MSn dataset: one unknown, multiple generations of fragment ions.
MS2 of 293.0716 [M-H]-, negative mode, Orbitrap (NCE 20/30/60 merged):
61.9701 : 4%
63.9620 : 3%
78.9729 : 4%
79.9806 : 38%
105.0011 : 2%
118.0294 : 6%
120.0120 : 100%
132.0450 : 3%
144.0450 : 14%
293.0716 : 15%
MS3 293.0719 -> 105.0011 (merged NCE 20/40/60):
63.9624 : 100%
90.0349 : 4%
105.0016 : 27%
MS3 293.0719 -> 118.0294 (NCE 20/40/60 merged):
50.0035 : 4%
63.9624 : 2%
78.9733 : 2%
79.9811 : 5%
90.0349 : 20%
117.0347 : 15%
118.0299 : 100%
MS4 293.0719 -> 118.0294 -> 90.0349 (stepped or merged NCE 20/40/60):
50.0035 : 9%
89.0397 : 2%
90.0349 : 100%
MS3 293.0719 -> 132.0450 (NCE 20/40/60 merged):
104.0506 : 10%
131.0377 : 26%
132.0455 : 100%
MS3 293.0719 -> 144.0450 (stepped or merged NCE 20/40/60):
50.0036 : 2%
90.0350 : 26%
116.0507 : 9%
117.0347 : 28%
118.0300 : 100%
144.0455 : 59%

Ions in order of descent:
C12H13N4O3S- -(C9H8N4O)-> C3H5O2S-
{"formula": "C12H14N4O3S", "smiles": "O=S(=O)(NCc1cn(-c2ccc(O)cc2)nn1)C1CC1"}
